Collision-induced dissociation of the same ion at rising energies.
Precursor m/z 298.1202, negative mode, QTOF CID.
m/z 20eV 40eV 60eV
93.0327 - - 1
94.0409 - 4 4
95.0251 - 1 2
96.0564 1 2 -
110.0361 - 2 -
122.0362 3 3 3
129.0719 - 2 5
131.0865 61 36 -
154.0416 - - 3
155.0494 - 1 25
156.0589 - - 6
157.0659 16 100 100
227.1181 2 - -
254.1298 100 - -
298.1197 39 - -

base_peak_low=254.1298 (C15H16N3O-); base_peak_high=157.0659 (C11H9O-)
Question: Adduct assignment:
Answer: [M-H]-
Question: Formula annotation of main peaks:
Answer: 254.1298 C15H16N3O-; 157.0659 C11H9O-; 155.0494 C11H7O-; 131.0865 C10H11-
Question: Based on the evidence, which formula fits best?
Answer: C16H17N3O3
Question: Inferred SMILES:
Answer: c1nn(CC(=O)O)cc1NC(=O)Cc1ccc2c(c1)CCC2
Question: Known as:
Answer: 2-{4-[2-(2,3-dihydro-1H-inden-5-yl)acetamido]-1H-pyrazol-1-yl}acetic acid
